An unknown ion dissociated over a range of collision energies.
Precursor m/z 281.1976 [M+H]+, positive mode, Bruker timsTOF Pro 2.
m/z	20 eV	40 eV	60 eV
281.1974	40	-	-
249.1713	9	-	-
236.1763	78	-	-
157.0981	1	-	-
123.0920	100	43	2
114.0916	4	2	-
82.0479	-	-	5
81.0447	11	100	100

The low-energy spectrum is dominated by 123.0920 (C7H11N2+), the high-energy spectrum by 81.0447 (C4H5N2+).
What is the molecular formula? C14H24N4O2. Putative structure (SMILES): COCC1(C(N)=O)CCCN1Cc1ccn(C(C)C)n1.
